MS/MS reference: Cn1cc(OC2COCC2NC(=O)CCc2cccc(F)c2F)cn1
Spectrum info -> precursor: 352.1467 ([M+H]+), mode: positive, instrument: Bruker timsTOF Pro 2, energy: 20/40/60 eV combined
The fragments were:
99.056; 199 <C4H7N2O+>
101.039; 146 <C8H5+>
111.056; 108 <C5H7N2O+>
121.045; 95 <C8H6F+>
127.036; 106 <C7H5F2+>
141.052; 723 <C8H7F2+>
149.071; 73 <C8H9N2O+>
166.098; 72
167.083; 310
184.109; 1000
334.137; 137 <C17H18F2N3O2+>
352.148; 948 <C17H20F2N3O3+>
Ion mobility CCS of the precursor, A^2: 169.9
